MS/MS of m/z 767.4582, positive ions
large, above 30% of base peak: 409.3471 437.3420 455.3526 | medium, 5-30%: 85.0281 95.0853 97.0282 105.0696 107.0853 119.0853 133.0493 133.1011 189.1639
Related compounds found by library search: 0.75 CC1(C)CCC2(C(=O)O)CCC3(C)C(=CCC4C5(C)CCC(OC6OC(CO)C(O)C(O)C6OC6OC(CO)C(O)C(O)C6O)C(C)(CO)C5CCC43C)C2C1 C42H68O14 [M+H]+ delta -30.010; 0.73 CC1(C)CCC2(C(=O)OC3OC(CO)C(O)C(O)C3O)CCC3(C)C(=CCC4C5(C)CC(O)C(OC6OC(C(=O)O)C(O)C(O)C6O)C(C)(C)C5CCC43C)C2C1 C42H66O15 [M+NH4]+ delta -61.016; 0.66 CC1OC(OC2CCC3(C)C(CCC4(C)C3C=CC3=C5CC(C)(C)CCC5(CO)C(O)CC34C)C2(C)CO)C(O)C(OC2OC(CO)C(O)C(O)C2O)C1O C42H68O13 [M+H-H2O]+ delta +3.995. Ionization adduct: [M+H]+. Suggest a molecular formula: C41H66O13. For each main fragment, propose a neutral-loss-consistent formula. 455.3526 C30H47O3+, 437.3420 C30H45O2+, 409.3471 C29H45O+. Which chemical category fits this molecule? Prenol lipids / Triterpenoids. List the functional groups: carboxylic acid, alcohol, glycoside. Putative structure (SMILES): C1CC2C(C)(CO)C(OC3OCC(O)C(O)C3OC3OC(CO)C(O)C(O)C3O)CCC2(C)C2CC=C3C4CC(C)(C)CCC4(C(=O)O)CCC3(C)C12C. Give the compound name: Cauloside C. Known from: Hedera taurica, Caulophyllum thalictroides, Caulophyllum robustum, among others. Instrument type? Orbitrap ID-X. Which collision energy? merged NCE 15/20/60.
